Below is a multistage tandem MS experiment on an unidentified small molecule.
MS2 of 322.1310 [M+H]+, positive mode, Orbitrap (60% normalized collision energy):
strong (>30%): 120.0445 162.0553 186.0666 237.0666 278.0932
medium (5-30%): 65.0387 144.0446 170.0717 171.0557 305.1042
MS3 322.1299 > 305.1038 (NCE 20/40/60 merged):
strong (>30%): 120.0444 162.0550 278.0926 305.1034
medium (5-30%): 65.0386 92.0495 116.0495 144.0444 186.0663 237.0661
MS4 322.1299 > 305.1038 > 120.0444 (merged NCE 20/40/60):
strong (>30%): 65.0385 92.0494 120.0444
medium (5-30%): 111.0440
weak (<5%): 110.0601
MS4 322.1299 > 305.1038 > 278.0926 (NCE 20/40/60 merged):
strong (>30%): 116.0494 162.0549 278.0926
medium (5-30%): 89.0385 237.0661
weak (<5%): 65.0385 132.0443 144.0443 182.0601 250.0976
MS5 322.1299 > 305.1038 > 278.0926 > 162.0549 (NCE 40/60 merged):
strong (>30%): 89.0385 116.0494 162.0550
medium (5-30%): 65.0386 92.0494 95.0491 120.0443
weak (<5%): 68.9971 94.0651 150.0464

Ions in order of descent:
C17H16N5O2+ -(H3N)-> C17H13N4O2+ -(C10H7N3O)-> C7H6NO+
C17H16N5O2+ -(H3N)-> C17H13N4O2+ -(CHN)-> C16H12N3O2+
Question: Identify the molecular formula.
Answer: C17H15N5O2
Question: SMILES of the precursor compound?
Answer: NC(=O)c1ccccc1Nc1ccnc(Nc2cccc(O)c2)n1
